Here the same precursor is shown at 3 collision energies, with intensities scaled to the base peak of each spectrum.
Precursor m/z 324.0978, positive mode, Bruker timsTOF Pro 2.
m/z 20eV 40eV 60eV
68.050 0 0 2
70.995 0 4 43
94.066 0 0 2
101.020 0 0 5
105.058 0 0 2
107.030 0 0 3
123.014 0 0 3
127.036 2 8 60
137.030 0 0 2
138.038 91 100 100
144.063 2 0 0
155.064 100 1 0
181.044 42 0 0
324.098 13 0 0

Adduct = [M+H]+
Fragments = 181.044 C8H9N2OS+, 127.036 C7H5F2+
Formula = C15H15F2N3OS
Smiles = O=C(NCc1csc(C2CC2)n1)NCc1cc(F)ccc1F
Name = 3-[(2-cyclopropyl-1,3-thiazol-4-yl)methyl]-1-[(2,5-difluorophenyl)methyl]urea
